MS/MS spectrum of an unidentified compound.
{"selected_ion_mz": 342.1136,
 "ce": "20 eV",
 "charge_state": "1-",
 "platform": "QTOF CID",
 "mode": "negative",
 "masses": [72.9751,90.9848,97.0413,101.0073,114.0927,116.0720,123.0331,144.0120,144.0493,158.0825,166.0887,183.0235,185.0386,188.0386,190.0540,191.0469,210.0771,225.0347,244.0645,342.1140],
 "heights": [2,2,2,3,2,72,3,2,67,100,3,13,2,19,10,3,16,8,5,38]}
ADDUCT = [M-H]-
FORMULA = C14H21N3O5S
SMILES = Cc1cc(NC(=O)C(C)SCC(=O)NC(C(=O)O)C(C)C)no1
NAME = (2S)-3-methyl-2-[2-({1-[(5-methyl-1,2-oxazol-3-yl)carbamoyl]ethyl}sulfanyl)acetamido]butanoic acid
